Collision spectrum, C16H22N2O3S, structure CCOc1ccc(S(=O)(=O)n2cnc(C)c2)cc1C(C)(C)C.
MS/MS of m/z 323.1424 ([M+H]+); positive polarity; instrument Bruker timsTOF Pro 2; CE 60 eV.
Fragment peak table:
strong (>30%): 77.0385 [C6H5+] 91.0542 [C7H7+] 105.0701 [C8H9+] 121.0652 [C8H9O+] 133.0653 134.0728 154.0085 [C7H6O2S+] 182.0401 [C9H10O2S+]
medium (5-30%): 79.0542 103.0545 [C8H7+] 117.0699 [C9H9+] 135.0266
